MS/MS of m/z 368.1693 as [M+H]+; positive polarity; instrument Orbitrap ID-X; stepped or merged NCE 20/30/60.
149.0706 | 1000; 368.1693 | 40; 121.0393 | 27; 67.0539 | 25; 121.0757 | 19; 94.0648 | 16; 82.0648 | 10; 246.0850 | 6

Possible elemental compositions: C17H20F3N5O (+0.1 ppm), C13H26ClN5O5 (-0.6 ppm), C19H24ClF2N3 (-1.8 ppm), C14H27ClFN5OS (+3.1 ppm), C14H26F5NO2S (+4.3 ppm); 30 CHNOPSFCl formulas within 5 ppm
So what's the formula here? C17H20F3N5O
Suggested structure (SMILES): O=C(c1cnn2c1CCCC2)N1CCC(n2ccc(C(F)(F)F)n2)CC1
